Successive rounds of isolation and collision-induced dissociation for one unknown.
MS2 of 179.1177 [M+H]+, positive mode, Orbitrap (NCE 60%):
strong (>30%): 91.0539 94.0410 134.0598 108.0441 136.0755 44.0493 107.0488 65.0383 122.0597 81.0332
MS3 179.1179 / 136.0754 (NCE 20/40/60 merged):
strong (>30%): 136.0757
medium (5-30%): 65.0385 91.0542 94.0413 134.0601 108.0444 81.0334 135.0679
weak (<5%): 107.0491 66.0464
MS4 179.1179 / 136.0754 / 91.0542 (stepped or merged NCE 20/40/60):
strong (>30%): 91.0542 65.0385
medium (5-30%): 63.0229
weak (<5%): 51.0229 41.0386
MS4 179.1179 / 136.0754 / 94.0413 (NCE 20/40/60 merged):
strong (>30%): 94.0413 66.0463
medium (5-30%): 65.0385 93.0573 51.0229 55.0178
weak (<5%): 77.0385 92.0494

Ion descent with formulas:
C10H15N2O+, minus C2H5N gives C8H10NO+, minus CH3NO gives C7H7+
C10H15N2O+, minus C2H5N gives C8H10NO+, minus C2H4N gives C6H6O+
formula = C10H14N2O
smiles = Oc1ccc(N2CCNCC2)cc1
name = 1-(4-Hydroxyphenyl)piperazine
